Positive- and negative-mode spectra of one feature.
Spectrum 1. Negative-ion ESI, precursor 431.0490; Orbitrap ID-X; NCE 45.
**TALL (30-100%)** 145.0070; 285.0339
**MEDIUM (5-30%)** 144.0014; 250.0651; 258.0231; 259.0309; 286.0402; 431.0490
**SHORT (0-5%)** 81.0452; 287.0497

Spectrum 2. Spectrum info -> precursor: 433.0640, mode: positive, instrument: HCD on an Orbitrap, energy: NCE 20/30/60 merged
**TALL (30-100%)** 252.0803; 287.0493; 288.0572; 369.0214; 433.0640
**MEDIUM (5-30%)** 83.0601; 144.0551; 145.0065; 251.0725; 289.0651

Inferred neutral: 432.0563 from 431.0490 as [M-H]-, 432.0567 from 433.0640 as [M+H]+
formula	C18H14ClFN6O2S
fragments	from the [M-H]- precursor, 286.0402 C12H8N5O2S-, 81.0452 C4H5N2-
smiles	Cn1cc(S(=O)(=O)Nc2nc3ccccc3nc2Nc2ccc(F)c(Cl)c2)cn1
